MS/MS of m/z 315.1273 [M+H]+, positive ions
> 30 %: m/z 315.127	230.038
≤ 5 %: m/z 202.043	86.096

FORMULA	C16H18N4OS
FRAGMENTS	230.038 C11H8N3OS+, 202.043 C10H8N3S+
GROUPS	amide, thioether, pyridine, piperidine
SMILES	O=C(CSc1ccc(-c2ccncc2)nn1)N1CCCCC1
INSTRUMENT	Orbitrap ID-X
COLLISION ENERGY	NCE 15%
